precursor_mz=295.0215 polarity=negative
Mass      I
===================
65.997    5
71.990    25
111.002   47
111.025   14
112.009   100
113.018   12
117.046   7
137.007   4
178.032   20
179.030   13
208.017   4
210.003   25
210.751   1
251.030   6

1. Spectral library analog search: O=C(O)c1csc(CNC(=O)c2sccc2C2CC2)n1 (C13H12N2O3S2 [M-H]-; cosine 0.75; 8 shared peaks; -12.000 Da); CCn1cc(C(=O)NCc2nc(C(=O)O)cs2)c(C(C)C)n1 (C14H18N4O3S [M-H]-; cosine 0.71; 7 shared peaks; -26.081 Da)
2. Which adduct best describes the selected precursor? [M-H]-
3. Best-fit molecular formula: C12H12N2O3S2
4. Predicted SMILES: CCc1ccc(C(=O)NCc2nc(C(=O)O)cs2)s1
5. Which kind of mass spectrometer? Bruker timsTOF Pro 2
6. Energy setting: 40 eV
7. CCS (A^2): 191.0
